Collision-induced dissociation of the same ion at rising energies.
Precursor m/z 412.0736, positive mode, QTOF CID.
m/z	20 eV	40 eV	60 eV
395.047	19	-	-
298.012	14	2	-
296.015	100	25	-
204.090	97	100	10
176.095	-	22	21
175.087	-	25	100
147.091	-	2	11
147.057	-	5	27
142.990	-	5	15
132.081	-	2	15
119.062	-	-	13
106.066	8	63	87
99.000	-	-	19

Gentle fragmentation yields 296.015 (C13H11ClNO3S+) as the main ion, while stronger fragmentation makes 175.087 (C10H11N2O+) the main ion.
adduct: [M+NH4]+
fragments: 395.047 C17H16ClN2O5S+, 296.015 C13H11ClNO3S+, 175.087 C10H11N2O+, 147.091 C9H11N2+, 132.081 C9H10N+, 106.066 C7H8N+, 99.000 C5H4Cl+
formula: C17H15ClN2O5S
smiles: O=C1CCC(=O)N1Cc1ccc(NS(=O)(=O)c2cccc(Cl)c2O)cc1
